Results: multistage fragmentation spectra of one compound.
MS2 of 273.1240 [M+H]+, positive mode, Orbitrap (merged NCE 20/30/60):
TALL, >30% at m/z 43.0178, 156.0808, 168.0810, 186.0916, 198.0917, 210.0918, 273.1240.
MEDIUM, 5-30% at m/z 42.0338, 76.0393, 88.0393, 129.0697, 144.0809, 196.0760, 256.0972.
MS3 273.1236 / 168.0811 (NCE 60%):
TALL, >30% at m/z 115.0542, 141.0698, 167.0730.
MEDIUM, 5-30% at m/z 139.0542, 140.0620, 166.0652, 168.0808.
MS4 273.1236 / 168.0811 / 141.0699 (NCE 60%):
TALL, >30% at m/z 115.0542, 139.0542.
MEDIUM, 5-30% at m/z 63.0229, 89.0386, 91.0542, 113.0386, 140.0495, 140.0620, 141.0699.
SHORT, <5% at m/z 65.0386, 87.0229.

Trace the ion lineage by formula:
C15H17N2O3+, minus C3H7NO3 gives C12H10N+, minus CHN gives C11H9+
Which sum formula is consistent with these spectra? C15H16N2O3. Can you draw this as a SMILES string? c1c(C(C)=O)ccc2cc(NCC(N)C(=O)O)ccc12. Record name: L-ANAP.
